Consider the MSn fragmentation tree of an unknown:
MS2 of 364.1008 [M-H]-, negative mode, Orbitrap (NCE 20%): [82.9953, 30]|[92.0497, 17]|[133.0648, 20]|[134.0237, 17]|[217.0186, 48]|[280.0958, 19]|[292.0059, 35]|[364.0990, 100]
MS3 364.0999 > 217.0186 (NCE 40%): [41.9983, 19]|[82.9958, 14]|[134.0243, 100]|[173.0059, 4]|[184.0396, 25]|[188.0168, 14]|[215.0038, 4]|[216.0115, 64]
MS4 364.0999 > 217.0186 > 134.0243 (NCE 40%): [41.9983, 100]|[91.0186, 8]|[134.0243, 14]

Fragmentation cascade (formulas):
C21H18NO3S- -(C10H11O)-> C11H7NO2S- -(C4H3S)-> C7H4NO2-
FORMULA	C21H19NO3S
SMILES	Cc1ccc(C(=O)COc2cccc(NC(=O)c3cccs3)c2)cc1C
